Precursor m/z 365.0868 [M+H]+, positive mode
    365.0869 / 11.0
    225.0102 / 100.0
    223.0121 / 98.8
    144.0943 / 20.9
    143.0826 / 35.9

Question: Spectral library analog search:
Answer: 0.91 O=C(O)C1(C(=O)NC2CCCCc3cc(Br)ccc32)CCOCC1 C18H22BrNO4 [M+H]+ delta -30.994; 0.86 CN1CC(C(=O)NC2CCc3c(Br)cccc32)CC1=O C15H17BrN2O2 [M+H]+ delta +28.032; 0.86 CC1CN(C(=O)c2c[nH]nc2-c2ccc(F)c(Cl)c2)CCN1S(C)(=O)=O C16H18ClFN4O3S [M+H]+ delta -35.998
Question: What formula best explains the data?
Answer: C17H21BrN2O2
Question: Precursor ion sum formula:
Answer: C17H22BrN2O2+
Question: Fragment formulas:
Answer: 223.0121 C11H12Br+; 144.0943 C11H12+; 143.0826 C6H11N2O2+
Question: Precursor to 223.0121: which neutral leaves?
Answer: C6H10N2O2
Question: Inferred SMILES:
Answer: CC1(C)Cc2c(Br)cccc2C1NC(=O)C1CCC(=O)NC1
Question: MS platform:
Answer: Bruker timsTOF Pro 2
Question: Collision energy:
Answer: 20 eV
Question: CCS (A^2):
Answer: 186.5
